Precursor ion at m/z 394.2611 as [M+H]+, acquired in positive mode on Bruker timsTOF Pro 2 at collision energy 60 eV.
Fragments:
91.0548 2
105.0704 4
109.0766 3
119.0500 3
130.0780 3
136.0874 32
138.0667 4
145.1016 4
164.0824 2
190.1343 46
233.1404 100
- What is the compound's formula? C23H31N5O
- Best-matching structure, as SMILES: Cc1cc(N2CCC(NC(=O)N3CCCC3c3ccccc3C)CC2)nc(C)n1
